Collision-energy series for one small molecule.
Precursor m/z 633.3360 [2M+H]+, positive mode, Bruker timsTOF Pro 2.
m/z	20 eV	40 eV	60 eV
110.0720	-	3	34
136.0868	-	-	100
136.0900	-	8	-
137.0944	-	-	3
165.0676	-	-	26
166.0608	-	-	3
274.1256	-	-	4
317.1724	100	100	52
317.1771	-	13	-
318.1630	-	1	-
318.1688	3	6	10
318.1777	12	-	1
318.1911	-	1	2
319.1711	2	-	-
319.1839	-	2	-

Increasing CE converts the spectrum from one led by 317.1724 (C15H21N6O2+) to one led by 136.0868 (C7H10N3+).
Fragments	317.1724 C15H21N6O2+; 165.0676 C8H9N2O2+; 136.0868 C7H10N3+; 110.0720 C5H8N3+
Formula	C15H20N6O2
Smiles	CCCn1nc(C(=O)NC(C)c2nnc3n2CCC3)ccc1=O
